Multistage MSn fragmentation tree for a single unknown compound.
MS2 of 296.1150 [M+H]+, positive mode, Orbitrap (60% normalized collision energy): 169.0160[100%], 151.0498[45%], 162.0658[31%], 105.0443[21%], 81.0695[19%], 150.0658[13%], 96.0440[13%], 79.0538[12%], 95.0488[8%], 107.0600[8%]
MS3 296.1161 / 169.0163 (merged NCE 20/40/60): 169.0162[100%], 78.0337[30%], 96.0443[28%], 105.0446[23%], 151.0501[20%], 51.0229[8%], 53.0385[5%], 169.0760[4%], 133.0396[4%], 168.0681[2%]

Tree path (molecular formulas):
C14H19ClN3O2+, minus C7H13NO gives C7H6ClN2O+
So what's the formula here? C14H18ClN3O2. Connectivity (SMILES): Cc1c(Cl)cncc1NC(=O)N1CCC12CCOCC2.
